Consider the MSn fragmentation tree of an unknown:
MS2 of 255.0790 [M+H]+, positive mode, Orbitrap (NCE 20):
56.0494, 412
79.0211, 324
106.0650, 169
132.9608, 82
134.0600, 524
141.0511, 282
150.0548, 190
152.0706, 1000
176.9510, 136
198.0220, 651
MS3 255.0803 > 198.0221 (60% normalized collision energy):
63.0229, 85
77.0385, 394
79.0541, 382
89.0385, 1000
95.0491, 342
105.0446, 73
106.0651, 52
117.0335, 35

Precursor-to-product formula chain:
C11H15N2O3S+ -(C3H7N)-> C8H8NO3S+
FORMULA	C11H14N2O3S
SMILES	Cc1ccc(S(=O)(=O)NC2CC2)cc1C(N)=O
